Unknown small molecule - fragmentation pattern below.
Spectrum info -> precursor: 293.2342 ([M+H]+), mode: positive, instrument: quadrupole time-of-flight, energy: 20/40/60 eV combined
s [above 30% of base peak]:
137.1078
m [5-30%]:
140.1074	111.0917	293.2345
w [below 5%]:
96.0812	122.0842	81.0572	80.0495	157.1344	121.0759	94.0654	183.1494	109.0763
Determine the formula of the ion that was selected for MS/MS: C16H29N4O+
Give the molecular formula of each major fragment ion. 140.1074 C8H14NO+; 137.1078 C8H13N2+; 122.0842 C7H10N2+; 111.0917 C6H11N2+; 96.0812 C6H10N+
What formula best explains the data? C16H28N4O
Total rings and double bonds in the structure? 5
Structure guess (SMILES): Cc1nn(C)c(C)c1C(C)NC(=O)CC1CCN(C)CC1
Any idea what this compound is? 2-(1-methylpiperidin-4-yl)-N-[1-(1,3,5-trimethyl-1H-pyrazol-4-yl)ethyl]acetamide
